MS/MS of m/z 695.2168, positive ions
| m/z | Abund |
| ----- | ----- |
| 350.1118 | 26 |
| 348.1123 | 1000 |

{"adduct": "[2M+H]+", "neutral_mass": "347.1052", "formula": "C15H17N5O3S", "instrument": "Bruker timsTOF Pro 2", "collision_energy": "20 eV", "ccs": "225.7"}
